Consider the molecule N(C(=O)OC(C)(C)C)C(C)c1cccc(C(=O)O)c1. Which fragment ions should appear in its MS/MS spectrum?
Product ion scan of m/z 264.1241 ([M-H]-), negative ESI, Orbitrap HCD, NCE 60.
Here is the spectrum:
m/z       height
41.998    100
57.034    5
73.065    2
118.065   2
131.037   13
146.060   4
